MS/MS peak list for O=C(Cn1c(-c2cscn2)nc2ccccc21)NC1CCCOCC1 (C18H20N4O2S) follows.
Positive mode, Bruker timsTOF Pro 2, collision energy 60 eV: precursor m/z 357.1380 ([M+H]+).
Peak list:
79.0557; 0.03 (C6H7+) | 81.0716; 0.04 (C6H9+) | 129.0457; 0.27 (C8H5N2+) | 131.0609; 0.02 (C8H7N2+) | 143.0610; 0.12 (C9H7N2+) | 155.0607; 0.03 | 170.0723; 0.12 (C10H8N3+) | 175.0330; 0.11 | 181.0640; 0.04 | 187.0333; 0.75 | 202.0444; 0.33 (C10H8N3S+) | 214.0444; 1.00 (C11H8N3S+)
